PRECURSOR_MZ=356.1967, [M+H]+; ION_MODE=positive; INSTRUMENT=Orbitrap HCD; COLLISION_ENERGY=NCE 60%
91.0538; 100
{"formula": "C20H25N3O3", "precursor_ion": "C20H26N3O3+", "fragments": "91.0538 C7H7+", "smiles": "CC(C)(C)n1nc(C2CCC(=O)C2)cc1NC(=O)OCc1ccccc1"}
